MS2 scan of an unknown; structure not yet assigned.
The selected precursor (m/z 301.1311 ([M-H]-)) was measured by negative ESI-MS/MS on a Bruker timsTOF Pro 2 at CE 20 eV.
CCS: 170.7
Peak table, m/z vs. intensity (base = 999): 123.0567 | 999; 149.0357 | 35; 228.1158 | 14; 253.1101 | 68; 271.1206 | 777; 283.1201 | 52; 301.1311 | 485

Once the [M-H]- adduct is accounted for, M = 301.1311 + 1.0073 = 302.1384 Da.
At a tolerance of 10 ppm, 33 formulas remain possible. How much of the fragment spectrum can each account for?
C15H18N4O3 +1.6 ppm, 100%
C12H19FN4O4 -2.2 ppm, 54%
C10H19ClN8O +4.4 ppm, 95%
C9H19N8O2P +5.0 ppm, 56%
For C15H18N4O3, m/z 253.1101 corresponds to C14H13N4O-; C10H19ClN8O offers no such fragment.
Taking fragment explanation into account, C15H18N4O3 ranks highest (+1.6 ppm; RDBE 9).
Given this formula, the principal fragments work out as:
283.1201 C15H15N4O2-, loss of water (H2O)
271.1206 C14H15N4O2-, loss of formaldehyde (CH2O)
253.1101 C14H13N4O-, loss of CH4O2
149.0357 C7H5N2O2-, loss of C8H12N2O
123.0567 C6H7N2O-, loss of C9H10N2O2
Substructures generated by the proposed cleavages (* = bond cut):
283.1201 *c1ccc(C)nc1NC(=O)C1CCOC1c1ccnn1C
149.0357 *C(=O)Nc1nc(C)ccc1O
123.0567 *Nc1nc(C)ccc1O
Identity: (2R,3R)-N-(3-hydroxy-6-methylpyridin-2-yl)-2-(1-methyl-1H-pyrazol-5-yl)oxolane-3-carboxamide, C15H18N4O3, structure Cc1ccc(O)c(NC(=O)C2CCOC2c2ccnn2C)n1.
